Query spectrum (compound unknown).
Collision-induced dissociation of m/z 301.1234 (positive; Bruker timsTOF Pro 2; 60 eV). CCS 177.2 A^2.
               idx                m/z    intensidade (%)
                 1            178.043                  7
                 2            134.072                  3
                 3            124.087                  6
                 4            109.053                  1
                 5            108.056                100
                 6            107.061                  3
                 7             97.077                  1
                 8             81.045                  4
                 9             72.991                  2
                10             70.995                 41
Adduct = [M+H]+
Formula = C14H16N6S
Groups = aniline nitrogen, pyrazole, thiazole, pyrimidine
Smiles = CCc1cc(NCc2csc(-c3ccn(C)n3)n2)ncn1
Name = 6-ethyl-N-{[2-(1-methyl-1H-pyrazol-3-yl)-1,3-thiazol-4-yl]methyl}pyrimidin-4-amine
